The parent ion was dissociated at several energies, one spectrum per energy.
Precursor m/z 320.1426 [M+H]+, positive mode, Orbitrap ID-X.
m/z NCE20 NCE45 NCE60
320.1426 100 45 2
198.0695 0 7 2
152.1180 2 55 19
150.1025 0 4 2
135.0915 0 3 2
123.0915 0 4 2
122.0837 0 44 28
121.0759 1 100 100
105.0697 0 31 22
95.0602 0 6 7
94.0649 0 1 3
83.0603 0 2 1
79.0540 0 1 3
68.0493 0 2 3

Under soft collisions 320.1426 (C16H22N3O2S+) leads; under hard collisions 121.0759 (C7H9N2+) leads.
Question: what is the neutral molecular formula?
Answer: C16H21N3O2S
Question: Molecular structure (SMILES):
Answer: Cc1cnn(CC2CN(S(=O)(=O)CCc3ccccc3)C2)c1
Question: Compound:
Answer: 4-methyl-1-{[1-(2-phenylethanesulfonyl)azetidin-3-yl]methyl}-1H-pyrazole
